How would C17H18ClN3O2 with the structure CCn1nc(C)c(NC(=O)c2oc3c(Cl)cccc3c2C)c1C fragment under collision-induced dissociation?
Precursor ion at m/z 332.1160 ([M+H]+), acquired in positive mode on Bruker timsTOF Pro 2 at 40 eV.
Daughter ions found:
> 30 %: 193.0057 [C10H6ClO2+] | 5–30 %: 95.0608 [C5H7N2+] 110.0719 [C5H8N3+] 123.0924 [C7H11N2+] 138.0669 [C6H8N3O+] 138.1036 [C7H12N3+] 166.0984 [C8H12N3O+] 286.0746 [C15H13ClN3O+] 304.0851 [C15H15ClN3O2+] 332.1164 [C17H19ClN3O2+] | ≤ 5 %: 137.0165 [C8H6Cl+] 139.0319 [C8H8Cl+] 259.0635 314.1060 [C17H17ClN3O+]
